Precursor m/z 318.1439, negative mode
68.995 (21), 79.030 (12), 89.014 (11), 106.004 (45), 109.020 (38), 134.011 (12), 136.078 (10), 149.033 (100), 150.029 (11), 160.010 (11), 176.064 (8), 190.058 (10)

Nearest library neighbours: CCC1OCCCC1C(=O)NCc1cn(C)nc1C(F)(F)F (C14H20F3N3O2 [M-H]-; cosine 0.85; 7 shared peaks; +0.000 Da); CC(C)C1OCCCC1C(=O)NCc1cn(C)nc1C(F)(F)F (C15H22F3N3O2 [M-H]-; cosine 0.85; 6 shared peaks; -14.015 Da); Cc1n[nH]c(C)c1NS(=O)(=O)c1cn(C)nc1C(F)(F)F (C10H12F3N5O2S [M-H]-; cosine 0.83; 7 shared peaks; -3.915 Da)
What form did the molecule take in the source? [M-H]-
Formula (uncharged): C14H20F3N3O2
Degree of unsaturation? 5
List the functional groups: carboxylic acid; tertiary amine; piperidine; pyrazole; trifluoromethyl
Structure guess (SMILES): Cn1ncc(CN2CCC(CCC(=O)O)CC2)c1C(F)(F)F
Instrument: Bruker timsTOF Pro 2
Energy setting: 60 eV
CCS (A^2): 169.7
